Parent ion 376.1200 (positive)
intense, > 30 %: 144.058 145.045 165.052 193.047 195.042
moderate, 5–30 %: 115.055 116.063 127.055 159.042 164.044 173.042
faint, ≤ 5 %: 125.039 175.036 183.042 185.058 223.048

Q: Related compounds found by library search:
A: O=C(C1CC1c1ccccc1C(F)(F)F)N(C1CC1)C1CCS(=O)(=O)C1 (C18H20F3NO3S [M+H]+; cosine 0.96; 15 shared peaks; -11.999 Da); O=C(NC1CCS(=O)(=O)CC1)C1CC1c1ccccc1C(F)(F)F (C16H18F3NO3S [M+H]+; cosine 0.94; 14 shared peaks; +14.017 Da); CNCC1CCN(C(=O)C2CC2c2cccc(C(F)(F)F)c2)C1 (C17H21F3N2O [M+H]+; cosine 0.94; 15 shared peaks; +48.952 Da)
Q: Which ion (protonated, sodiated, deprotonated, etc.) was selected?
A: [M+H]+
Q: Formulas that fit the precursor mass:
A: C13H26ClNO7S (+2.3 ppm), C17H20F3NO3S (+3.0 ppm), C10H20F6N3O3P (-5.1 ppm), C12H27ClN3O4PS (-5.6 ppm), C14H21N3O7S (+7.2 ppm); 106 CHNOPSFCl formulas within 10 ppm
Q: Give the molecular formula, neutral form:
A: C17H20F3NO3S
Q: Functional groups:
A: amide; sulfone; benzene ring; trifluoromethyl
Q: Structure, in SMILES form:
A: CCN(C(=O)C1CC1c1ccccc1C(F)(F)F)C1CCS(=O)(=O)C1
Q: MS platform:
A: Bruker timsTOF Pro 2
Q: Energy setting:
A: 60 eV
Q: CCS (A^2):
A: 179.4
